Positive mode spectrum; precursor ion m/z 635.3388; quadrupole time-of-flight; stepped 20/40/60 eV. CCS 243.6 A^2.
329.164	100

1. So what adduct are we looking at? [2M+Na]+
2. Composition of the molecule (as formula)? C17H23FN2O2
3. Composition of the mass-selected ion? C34H46F2N4NaO4+
